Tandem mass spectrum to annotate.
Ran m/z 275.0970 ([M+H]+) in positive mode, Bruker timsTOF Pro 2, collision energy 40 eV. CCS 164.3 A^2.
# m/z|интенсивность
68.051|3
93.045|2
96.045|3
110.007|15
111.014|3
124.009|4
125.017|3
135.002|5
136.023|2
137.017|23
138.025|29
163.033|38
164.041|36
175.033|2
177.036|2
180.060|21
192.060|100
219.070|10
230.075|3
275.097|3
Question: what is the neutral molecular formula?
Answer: C13H14N4OS
Question: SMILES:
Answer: n1occ(C)c1CNc1nc(CC)nc2sccc12
Question: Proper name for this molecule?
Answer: 2-ethyl-N-[(4-methyl-1,2-oxazol-3-yl)methyl]thieno[2,3-d]pyrimidin-4-amine
